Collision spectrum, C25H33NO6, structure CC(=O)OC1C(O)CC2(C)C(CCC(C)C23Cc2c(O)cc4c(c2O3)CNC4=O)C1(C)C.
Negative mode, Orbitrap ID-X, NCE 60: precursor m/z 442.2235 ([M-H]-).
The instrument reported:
+++ above 30% of base peak	382.202 [C23H28NO4-], 177.043 [C9H7NO3-], 176.035 [C9H6NO3-]
++ 5-30%	209.032, 163.027 [C8H5NO3-], 148.040 [C8H6NO2-], 59.014 [C2H3O2-]
+ below 5%	192.031
